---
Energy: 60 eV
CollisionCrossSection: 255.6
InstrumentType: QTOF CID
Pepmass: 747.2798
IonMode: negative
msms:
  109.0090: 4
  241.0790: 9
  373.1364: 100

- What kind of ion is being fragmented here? [2M-H]-
- Which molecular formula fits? C20H20F2N2O3
- Can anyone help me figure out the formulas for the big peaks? 373.1364 C20H19F2N2O3-; 241.0790 C11H11F2N2O2-; 109.0090 C6H2FO-
- SMILES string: Cc1ccc(CC(=O)N2CCN(C(=O)c3c(F)ccc(O)c3F)CC2)cc1
